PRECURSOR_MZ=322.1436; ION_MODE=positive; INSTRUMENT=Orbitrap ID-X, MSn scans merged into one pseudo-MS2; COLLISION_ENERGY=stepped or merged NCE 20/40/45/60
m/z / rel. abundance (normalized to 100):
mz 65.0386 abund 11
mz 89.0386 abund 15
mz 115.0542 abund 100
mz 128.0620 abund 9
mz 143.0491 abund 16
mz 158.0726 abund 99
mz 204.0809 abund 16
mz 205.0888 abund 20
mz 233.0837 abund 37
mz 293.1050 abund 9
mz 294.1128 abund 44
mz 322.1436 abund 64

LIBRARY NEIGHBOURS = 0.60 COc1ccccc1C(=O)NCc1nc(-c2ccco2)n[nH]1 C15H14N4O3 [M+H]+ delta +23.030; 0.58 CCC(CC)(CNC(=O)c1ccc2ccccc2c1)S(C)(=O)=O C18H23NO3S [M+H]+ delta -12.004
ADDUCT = [M+H]+
CANDIDATE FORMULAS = C20H19NO3 (-0.5 ppm), C7H22Cl2FN9 (+1.2 ppm), C15H22F3NOS (-3.4 ppm), C9H21F2N3O7 (+4.9 ppm); 22 CHNOPSFCl formulas within 5 ppm
FORMULA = C20H19NO3
FRAGMENTS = 294.1128 C18H16NO3+, 158.0726 C11H10O+, 115.0542 C9H7+
NEUTRAL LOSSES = C2H4 (ethylene) to 294.1128
SMILES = CCOC(=O)c1cccc(Nc2cc(OC)cc3ccccc23)c1
NAME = CDC25B-IN-1
